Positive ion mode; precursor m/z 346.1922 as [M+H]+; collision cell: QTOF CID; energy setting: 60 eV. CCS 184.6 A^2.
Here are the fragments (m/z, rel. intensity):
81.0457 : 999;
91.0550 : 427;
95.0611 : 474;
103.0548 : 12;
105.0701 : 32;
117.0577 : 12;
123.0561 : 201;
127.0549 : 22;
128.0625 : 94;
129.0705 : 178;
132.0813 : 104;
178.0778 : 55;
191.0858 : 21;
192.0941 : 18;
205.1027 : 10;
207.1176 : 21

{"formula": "C22H23N3O", "smiles": "c1cccc2c1C(Cc1ccccc1)N(C(=O)CCc1c[nH]cn1)CC2", "name": "1-(1-benzyl-1,2,3,4-tetrahydroisoquinolin-2-yl)-3-(1H-imidazol-4-yl)propan-1-one"}
